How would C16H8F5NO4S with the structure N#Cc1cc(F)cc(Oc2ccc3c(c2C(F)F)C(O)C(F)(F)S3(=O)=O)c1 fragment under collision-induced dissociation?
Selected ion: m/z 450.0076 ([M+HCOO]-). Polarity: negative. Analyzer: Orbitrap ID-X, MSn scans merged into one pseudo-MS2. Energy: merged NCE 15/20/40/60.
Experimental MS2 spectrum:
strong (>30%): 136.0200 354.0036 383.9942
medium (5-30%): 290.0425 404.0003
weak (<5%): 180.0251 208.0198 262.0475 300.0266 315.9870
